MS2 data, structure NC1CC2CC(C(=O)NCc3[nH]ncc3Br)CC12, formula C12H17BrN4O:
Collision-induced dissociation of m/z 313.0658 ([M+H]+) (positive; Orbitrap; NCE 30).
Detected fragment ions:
93.0698 70
110.0964 11
121.0648 17
138.0914 33
158.9552 47
175.9819 100
176.9659 20
296.0396 12
